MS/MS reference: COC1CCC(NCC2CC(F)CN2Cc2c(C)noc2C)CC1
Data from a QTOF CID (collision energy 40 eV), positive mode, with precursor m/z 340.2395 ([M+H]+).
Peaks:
68.0503; 18 / 81.0707; 2 / 82.0662; 3 / 102.0720; 61 / 110.0608; 100 / 130.1230; 4 / 211.1250; 7 / 231.1876; 4
